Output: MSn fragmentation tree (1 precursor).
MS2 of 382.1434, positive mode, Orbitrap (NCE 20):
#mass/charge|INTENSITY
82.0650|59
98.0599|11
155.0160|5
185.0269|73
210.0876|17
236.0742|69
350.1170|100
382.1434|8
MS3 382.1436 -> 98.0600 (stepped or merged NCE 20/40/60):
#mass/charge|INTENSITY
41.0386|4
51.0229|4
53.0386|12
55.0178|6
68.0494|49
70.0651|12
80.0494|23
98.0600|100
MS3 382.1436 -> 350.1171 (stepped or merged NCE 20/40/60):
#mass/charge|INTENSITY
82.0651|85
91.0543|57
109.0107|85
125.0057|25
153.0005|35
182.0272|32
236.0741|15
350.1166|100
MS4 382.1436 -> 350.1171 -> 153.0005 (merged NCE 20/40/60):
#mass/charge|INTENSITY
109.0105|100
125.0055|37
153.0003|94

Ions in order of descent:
C17H24N3O5S+ -(C12H16N2O4S)-> C5H8NO+
C17H24N3O5S+ -(CH4O)-> C16H20N3O4S+ -(C9H15N3O2)-> C7H5O2S+
{"adduct": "[M+H]+", "formula": "C17H23N3O5S", "smiles": "COCc1ccccc1S(=O)(=O)N1CCC(C2(C)NC(=O)NC2=O)CC1"}
